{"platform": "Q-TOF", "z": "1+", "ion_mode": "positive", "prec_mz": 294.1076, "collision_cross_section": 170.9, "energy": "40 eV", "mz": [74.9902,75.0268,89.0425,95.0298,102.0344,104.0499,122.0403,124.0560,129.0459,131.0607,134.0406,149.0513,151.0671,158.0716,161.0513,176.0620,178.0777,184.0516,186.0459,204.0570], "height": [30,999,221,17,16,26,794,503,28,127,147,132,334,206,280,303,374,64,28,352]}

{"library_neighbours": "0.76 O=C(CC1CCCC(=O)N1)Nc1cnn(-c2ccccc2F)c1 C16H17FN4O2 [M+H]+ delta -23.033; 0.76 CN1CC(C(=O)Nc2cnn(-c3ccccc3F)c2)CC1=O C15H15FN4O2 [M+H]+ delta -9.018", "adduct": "[M+H]+", "candidate_formulas": "C14H16FN3OS (+1.7 ppm), C12H18F2NO3P (+3.7 ppm), C14H19N3S2 (-5.9 ppm), C8H16ClF4N5 (-9.3 ppm), C11H20FN3OS2 (-9.8 ppm); 35 CHNOPSFCl formulas within 10 ppm", "formula": "C14H16FN3OS", "groups": "amide; thioether; benzene ring; pyrazole; aryl fluoride", "smiles": "CSC(C)CC(=O)Nc1cnn(-c2ccccc2F)c1"}
